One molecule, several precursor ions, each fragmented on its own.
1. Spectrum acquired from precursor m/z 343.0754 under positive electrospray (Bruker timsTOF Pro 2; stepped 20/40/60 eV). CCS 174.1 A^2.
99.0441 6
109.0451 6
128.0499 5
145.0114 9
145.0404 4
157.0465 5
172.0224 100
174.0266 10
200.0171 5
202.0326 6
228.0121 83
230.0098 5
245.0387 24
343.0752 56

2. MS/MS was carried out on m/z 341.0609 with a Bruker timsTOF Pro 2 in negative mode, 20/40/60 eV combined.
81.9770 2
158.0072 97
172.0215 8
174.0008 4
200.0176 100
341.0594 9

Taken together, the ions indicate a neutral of 342.0681 from 343.0754 as [M+H]+; 342.0682 from 341.0609 as [M-H]-.
Formula: C17H14N2O4S
Fragments: from the [M+H]+ precursor, 245.0387 C12H9N2O2S+, 228.0121 C12H6NO2S+, 202.0326 C11H8NOS+, 172.0224 C10H6NS+, 99.0441 C5H7O2+
Smiles: O=C(NCC1CCOC1=O)c1ccc(-c2nc3ccccc3s2)o1
Name: 5-(1,3-benzothiazol-2-yl)-N-[(2-oxooxolan-3-yl)methyl]furan-2-carboxamide
